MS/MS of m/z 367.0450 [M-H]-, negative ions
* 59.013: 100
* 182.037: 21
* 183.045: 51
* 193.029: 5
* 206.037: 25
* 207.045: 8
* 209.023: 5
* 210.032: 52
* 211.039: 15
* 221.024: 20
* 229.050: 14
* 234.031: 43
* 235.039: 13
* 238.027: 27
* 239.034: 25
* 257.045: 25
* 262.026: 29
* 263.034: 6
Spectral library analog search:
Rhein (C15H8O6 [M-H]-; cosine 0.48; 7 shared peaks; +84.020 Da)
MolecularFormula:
C19H12O8
Neutral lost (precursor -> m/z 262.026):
C3H5O4
What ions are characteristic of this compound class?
59.013 = acetate or sugar cross-ring ion
Sum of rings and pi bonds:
14
Which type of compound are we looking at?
Anthracenes / Anthracenecarboxylic acids and derivatives
Translate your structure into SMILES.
CC(=O)Oc1cccc2c1C(=O)c1c(OC(C)=O)cc(C(=O)O)cc1C2=O
Name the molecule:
Diacerein
MS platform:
Orbitrap ID-X
Collision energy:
60% (normalized)
